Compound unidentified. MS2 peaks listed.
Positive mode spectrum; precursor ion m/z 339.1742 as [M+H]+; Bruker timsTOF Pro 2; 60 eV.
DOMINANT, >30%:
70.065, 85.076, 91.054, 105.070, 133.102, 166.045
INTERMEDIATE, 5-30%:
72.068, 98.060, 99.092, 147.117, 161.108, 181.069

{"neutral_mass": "338.1664", "fragments": "181.069 C10H13OS+, 166.045 C9H10OS+, 133.102 C10H13+, 85.076 C4H9N2+, 70.065 C4H8N+", "formula": "C17H26N2O3S", "name": "1-[2-(4-tert-butylbenzenesulfonyl)ethyl]-1,4-diazepan-5-one", "smiles": "CC(C)(C)c1ccc(S(=O)(=O)CCN2CCNC(=O)CC2)cc1"}
